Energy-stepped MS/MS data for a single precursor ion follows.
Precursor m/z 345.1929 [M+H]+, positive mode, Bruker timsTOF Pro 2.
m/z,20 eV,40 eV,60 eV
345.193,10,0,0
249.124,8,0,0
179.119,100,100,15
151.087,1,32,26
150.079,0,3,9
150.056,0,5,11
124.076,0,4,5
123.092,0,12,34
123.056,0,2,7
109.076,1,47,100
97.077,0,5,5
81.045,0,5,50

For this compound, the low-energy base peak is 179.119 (C10H15N2O+) and the high-energy base peak is 109.076 (C6H9N2+).
FRAGMENTS: 179.119 C10H15N2O+, 151.087 C8H11N2O+, 150.056 C8H8NO2+, 123.092 C7H11N2+, 109.076 C6H9N2+, 81.045 C4H5N2+
FORMULA: C18H24N4O3
SMILES: C(C)n1cc(C2OCCCC2NC(=O)c2noc3c2CCCC3)cn1
